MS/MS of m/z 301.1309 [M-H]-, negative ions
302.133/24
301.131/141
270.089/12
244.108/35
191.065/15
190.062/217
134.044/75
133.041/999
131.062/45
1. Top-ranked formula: C15H18N4O3
2. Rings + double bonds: 9
3. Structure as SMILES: CNC(=O)Nc1cccc(NC(=O)c2cc(C(C)C)no2)c1
4. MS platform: Bruker timsTOF Pro 2
5. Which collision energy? stepped 20/40/60 eV
6. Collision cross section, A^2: 180.2
